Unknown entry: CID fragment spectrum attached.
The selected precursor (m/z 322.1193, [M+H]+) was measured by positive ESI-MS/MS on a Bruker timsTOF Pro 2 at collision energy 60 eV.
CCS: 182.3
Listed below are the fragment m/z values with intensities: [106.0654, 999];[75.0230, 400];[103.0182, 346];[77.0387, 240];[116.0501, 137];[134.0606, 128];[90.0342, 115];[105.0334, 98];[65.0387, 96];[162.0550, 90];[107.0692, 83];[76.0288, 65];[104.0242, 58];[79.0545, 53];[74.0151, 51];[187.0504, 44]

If [M+H]+ is correct, the neutral compound is 322.1193 - 1.0073 = 321.1120 Da.
Searched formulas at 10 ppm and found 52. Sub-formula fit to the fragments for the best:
C11H15N9OS 0.0 ppm, 98%
C15H16FN3O4 -1.4 ppm, 98%
C18H15N3O3 +2.1 ppm, 98%
C13H16ClN7O +4.8 ppm, 98%
Tied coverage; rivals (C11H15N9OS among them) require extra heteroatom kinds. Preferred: C18H15N3O3, +2.1 ppm, RDBE 13.
Here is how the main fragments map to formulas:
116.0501 C8H6N+, loss of C10H10N2O3
106.0654 C7H8N+, loss of C11H8N2O3
103.0182 C7H3O+, loss of C11H13N3O2
77.0387 C6H5+, loss of C12H11N3O3; phenyl
75.0230 C6H3+, loss of C12H13N3O3
We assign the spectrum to N1-methyl-N3-(5-phenyl-1,2-oxazol-3-yl)benzene-1,3-dicarboxamide, formula C18H15N3O3, SMILES CNC(=O)c1cccc(C(=O)Nc2cc(-c3ccccc3)on2)c1.
